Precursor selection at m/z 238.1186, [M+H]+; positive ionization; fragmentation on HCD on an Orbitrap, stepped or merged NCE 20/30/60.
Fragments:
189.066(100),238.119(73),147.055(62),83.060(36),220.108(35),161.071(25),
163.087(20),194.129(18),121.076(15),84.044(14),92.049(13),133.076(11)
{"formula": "C11H15N3O3", "smiles": "Cn1nccc1C1C(C(=O)O)CCC(=O)N1C"}
